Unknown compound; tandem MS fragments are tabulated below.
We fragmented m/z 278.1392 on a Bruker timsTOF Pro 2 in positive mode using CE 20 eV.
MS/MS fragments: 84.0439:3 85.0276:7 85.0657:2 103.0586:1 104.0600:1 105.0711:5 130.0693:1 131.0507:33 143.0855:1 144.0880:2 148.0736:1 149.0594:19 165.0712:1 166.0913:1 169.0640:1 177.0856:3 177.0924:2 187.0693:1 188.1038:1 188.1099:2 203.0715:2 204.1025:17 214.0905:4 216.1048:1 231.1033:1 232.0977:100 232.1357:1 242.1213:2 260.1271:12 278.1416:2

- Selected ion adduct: [M+H]+
- Which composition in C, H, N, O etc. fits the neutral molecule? C15H19NO4
- Proposed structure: CCOC1CC1C(=O)NCCc1ccc(C(=O)O)cc1
